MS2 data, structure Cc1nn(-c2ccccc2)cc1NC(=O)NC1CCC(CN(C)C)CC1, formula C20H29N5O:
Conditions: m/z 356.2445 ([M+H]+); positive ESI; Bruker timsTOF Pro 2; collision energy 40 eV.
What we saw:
<masses>200.0826 183.1500 174.1034 172.0877 157.0772 140.1440 112.1132 95.0868</masses>
<heights>1.00 0.17 0.18 0.10 0.14 0.10 0.37 0.39</heights>
<ann>"C11H10N3O+" "C10H19N2O+" "C10H12N3+" "C10H10N3+" "C10H9N2+" "C9H18N+" "C7H14N+" "C7H11+"</ann>
Ion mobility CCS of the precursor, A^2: 197.3
